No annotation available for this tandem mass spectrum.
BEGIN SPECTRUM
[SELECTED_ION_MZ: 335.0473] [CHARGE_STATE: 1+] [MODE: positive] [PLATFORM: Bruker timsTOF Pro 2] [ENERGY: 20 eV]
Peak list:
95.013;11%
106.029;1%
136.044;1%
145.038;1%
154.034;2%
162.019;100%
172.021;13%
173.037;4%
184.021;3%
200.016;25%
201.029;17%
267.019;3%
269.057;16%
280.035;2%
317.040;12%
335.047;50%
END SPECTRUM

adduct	[M+H]+
formula	C15H8F2N2O5
groups	amide, benzene ring, furan
name	N-(2,2-difluoro-1,3-dioxaindan-5-yl)-5-(furan-2-yl)-1,2-oxazole-3-carboxamide
smiles	O=C(Nc1ccc2c(c1)OC(F)(F)O2)c1cc(-c2ccco2)on1
